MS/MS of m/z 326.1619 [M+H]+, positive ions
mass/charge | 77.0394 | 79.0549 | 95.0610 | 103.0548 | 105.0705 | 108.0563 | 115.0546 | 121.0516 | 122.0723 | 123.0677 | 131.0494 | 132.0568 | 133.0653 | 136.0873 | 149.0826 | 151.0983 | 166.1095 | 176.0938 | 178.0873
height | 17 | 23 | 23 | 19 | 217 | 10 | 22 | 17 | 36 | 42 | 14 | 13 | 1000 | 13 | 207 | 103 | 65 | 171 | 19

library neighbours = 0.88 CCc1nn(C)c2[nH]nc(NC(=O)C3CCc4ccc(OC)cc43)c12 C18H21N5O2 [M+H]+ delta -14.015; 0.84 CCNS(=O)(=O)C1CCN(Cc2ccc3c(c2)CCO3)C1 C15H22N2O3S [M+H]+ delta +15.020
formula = C17H19N5O2
name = N-{4-ethyl-6-methyl-1H,6H-[1,2]diazolo[3,4-c]pyrazol-3-yl}-7-hydroxy-2,3-dihydro-1H-indene-1-carboxamide
smiles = CCc1nn(C)c2n[nH]c(NC(=O)C3CCc4cccc(O)c43)c12
instrument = Bruker timsTOF Pro 2
collision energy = 40 eV
ccs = 180.1
